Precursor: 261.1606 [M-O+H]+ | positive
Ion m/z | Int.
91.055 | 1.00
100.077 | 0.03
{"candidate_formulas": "C8H20N8OS (+0.6 ppm), C15H20N2O3 (+3.1 ppm), C15H20F4 (-6.8 ppm), C8H17FN8O2 (+8.6 ppm), C15H23ClF2 (+9.4 ppm); 14 CHNOPSFCl formulas within 10 ppm", "formula": "C15H20N2O3", "smiles": "c1ccc(COC)cc1C(=O)NC1CCCCNC1=O", "instrument": "Bruker timsTOF Pro 2", "collision_energy": "40 eV", "ccs": "158.7"}
